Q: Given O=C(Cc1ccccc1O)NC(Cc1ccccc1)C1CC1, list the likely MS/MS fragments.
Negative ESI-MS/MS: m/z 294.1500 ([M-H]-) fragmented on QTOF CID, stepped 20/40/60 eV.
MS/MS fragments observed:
>30%: m/z 107.0509 [C7H7O-]; 133.0300 [C8H5O2-]; 294.1500 [C19H20NO2-]
5-30%: m/z 106.0431 [C7H6O-]; 150.0566 [C8H8NO2-]
Ion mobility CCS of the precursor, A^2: 170.6
